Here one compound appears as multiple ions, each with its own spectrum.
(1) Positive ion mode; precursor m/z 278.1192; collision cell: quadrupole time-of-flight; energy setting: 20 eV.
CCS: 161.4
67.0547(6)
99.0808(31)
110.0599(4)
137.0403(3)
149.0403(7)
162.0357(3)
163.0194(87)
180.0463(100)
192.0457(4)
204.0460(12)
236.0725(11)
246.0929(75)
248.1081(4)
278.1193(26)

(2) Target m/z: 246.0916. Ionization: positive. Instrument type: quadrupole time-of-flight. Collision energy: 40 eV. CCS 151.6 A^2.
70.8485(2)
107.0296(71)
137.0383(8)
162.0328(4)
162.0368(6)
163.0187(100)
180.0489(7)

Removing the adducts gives 277.1119 from 278.1192 as [M+H]+; 277.1105 from 246.0916 as [M+H-CH3OH]+.
Empirical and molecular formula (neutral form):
C15H16FNO3
Which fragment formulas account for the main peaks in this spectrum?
from the [M+H-CH3OH]+ precursor, 163.0187 C9H4FO2+, 162.0368 C9H5FNO+, 107.0296 C7H4F+
Annotation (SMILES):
COCC(NC(=O)c1cc2cc(F)ccc2o1)C1CC1
